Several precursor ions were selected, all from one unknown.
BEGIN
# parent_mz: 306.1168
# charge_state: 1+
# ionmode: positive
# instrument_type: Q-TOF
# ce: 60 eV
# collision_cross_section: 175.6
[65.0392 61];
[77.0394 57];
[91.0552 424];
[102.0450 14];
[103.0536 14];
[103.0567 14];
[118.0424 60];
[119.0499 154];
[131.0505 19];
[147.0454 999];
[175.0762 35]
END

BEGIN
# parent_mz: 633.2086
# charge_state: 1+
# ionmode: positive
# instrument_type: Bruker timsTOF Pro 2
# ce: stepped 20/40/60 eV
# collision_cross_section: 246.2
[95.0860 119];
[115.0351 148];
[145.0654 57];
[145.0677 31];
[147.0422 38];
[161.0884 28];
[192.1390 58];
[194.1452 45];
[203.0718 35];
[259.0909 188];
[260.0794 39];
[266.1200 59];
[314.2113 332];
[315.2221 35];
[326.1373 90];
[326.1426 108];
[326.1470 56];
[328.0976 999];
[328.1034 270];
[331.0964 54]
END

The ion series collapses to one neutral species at 305.1095 from 306.1168 as [M+H]+; 305.1097 from 633.2086 as [2M+Na]+.
Q: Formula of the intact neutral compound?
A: C16H19NO3S
Q: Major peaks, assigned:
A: from the [M+H]+ precursor, 147.0454 C9H7O2+; 119.0499 C8H7O+; 118.0424 C8H6O+; 91.0552 C7H7+; 65.0392 C5H5+
Q: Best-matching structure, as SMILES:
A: c1cc2c(cc1OCC)C=C(C(=O)N1CCSCC1)CO2
